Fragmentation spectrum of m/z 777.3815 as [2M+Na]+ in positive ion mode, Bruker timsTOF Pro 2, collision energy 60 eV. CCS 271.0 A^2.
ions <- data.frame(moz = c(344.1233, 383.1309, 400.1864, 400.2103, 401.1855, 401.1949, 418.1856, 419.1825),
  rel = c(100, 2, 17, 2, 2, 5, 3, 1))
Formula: C20H23N7O
Precursor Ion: C40H46N14NaO2+
Fragments: 400.1864 C20H23N7NaO+; 344.1233 C16H15N7NaO+
Smiles: Cc1cc(C)cc(-n2ncc3c(=O)n(Cc4ncnn4C(C)(C)C)cnc32)c1
